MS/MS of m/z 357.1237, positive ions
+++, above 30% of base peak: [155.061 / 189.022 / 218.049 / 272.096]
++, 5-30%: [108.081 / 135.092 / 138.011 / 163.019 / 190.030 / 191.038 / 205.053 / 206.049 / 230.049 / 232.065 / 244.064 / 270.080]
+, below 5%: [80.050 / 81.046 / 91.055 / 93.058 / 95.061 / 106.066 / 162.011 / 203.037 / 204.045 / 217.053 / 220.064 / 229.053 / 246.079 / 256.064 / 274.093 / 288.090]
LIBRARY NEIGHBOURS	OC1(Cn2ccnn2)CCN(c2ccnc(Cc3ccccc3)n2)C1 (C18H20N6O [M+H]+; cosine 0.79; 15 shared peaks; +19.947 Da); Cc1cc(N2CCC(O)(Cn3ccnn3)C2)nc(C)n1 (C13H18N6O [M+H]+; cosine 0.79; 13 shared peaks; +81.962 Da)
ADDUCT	[M+H]+
NEUTRAL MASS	356.1152
FORMULA	C17H17ClN6O
FRAGMENTS	272.096 C15H15ClN3+, 232.065 C12H11ClN3+, 218.049 C11H9ClN3+, 189.022 C10H6ClN2+, 155.061 C10H7N2+
SMILES	OC1(Cn2ccnn2)CCN(c2ccnc(-c3cccc(Cl)c3)n2)C1
INSTRUMENT	Bruker timsTOF Pro 2
COLLISION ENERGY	60 eV
CCS	185.5
